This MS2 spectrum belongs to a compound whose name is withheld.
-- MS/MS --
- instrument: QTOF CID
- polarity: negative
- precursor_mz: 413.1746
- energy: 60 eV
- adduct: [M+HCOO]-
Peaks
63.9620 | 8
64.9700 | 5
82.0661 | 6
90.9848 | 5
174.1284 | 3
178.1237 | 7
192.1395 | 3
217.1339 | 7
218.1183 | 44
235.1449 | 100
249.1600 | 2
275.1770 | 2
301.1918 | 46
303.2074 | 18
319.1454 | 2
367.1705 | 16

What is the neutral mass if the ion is [M+HCOO]-? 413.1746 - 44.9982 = 368.1764 Da.
We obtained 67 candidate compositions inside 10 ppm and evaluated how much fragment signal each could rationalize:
C18H28N2O4S -1.6 ppm, 100%
C19H24N6S -5.2 ppm, 100%
C14H24N8O2S +5.7 ppm, 100%
Fragment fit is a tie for C18H28N2O4S and C19H24N6S. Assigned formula C18H28N2O4S (-1.6 ppm, RDBE 6).
Fragment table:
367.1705 C18H27N2O4S-, loss of formic acid from the adduct (CH2O2)
303.2074 C18H27N2O2-, loss of CH2O4S
301.1918 C18H25N2O2-, loss of CH4O4S
235.1449 C13H19N2O2-, loss of C6H10O4S
218.1183 C13H16NO2-, loss of C6H13NO4S
For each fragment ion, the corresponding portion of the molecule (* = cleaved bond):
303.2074 *CCC(C*)CNC(=O)CNC(=O)C12CC3CC(CC(C3)C1)C2
301.1918 *CCC(C*)CNC(=O)CNC(=O)C12CC3CC(CC(C3)C1)C2
235.1449 *NC(=O)CNC(=O)C12CC3CC(CC(C3)C1)C2
218.1183 *C(=O)CNC(=O)C12CC3CC(CC(C3)C1)C2
We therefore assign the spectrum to O=C(CNC(=O)C12CC3CC(CC(C3)C1)C2)NCC1CCS(=O)(=O)C1, a compound of formula C18H28N2O4S.
